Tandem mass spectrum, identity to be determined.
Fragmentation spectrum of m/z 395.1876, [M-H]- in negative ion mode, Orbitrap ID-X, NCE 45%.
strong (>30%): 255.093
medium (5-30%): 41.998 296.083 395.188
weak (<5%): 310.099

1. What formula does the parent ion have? C22H24FN4O2-
2. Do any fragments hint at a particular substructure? 41.998 = cyanate
3. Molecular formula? C22H25FN4O2
4. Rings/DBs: 12
5. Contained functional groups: amide, lactam, tertiary amine, benzene ring, pyrrolidine, aryl fluoride
6. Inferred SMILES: Cc1[nH]c(C=C2C(=O)Nc3ccc(F)cc32)c(C)c1C(=O)NCCN1CCCC1
7. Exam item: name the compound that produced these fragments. Toceranib
